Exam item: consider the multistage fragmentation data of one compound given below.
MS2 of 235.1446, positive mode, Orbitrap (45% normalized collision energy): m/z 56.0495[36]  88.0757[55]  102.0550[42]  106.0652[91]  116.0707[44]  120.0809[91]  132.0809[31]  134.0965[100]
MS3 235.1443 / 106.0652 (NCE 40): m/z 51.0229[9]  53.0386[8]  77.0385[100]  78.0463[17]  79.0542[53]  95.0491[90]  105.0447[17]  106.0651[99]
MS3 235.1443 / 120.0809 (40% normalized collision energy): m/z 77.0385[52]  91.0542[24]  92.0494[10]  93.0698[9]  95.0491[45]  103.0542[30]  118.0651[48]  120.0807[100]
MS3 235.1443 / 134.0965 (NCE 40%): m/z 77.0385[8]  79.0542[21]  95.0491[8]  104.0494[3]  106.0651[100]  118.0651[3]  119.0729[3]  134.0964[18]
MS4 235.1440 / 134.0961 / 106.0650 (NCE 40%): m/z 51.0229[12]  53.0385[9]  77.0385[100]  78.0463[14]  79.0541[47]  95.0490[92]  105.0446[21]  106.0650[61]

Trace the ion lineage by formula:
C13H19N2O2+, minus C6H11NO2 gives C7H8N+
C13H19N2O2+, minus C5H9NO2 gives C8H10N+
C13H19N2O2+, minus C4H7NO2 gives C9H12N+, minus C2H4 gives C7H8N+
ADDUCT	[M+H]+
FORMULA	C13H18N2O2
SMILES	c1cccc(N2CCCN(CC(=O)O)CC2)c1
